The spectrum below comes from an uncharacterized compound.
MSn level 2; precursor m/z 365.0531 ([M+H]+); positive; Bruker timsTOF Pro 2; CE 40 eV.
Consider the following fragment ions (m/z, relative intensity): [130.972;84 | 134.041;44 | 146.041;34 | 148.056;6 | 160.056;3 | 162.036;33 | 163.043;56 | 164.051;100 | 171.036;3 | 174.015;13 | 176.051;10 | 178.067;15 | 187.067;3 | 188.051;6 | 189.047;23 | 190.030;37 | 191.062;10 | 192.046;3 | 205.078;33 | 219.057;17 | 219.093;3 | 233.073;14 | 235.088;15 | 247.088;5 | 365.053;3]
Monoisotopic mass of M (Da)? 364.0449. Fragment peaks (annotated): 190.030 C10H5FNO2+, 164.051 C9H7FNO+, 134.041 C8H5FN+. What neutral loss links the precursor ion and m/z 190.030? C7H10ClNS. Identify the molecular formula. C17H14ClFN2O2S. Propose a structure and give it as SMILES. CCN(Cc1ccc(Cl)s1)C(=O)c1cc(=O)[nH]c2ccc(F)cc12.
